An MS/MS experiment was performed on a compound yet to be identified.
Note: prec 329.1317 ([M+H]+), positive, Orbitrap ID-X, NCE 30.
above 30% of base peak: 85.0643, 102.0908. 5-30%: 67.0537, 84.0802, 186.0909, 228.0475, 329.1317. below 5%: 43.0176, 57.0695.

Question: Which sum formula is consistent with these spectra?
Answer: C18H20N2O2S
Question: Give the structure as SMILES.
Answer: c1cc(NC(=S)NCC2CCCO2)ccc1Oc1ccccc1
